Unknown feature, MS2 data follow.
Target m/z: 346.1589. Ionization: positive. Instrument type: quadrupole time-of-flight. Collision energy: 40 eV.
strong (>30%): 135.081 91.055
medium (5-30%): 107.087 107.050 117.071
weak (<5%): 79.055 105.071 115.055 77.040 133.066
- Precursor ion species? [M+H]+
- Note: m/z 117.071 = C9H9+
- What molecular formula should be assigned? C18H23N3O2S
- In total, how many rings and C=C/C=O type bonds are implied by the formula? 9
- Write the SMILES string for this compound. CCOc1ccccc1CN1CCN(C(=O)c2cscn2)C(C)C1
